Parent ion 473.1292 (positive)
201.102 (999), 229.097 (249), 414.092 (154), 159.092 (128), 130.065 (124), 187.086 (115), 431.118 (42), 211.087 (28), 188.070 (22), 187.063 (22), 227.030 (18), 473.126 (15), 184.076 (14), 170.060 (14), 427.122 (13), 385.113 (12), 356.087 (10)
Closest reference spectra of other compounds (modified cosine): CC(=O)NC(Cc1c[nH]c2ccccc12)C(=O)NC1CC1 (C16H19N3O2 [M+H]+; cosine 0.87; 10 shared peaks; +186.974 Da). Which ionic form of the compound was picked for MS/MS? [M+H]+. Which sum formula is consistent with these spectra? C22H18F6N2O3. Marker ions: 159.092 = tryptophan immonium; 130.065 = indolylmethyl (quinolinium). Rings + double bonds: 12. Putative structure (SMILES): CC(=O)NC(Cc1c[nH]c2ccccc12)C(=O)OCc1cc(C(F)(F)F)cc(C(F)(F)F)c1. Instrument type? Orbitrap ID-X. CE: NCE 20%.
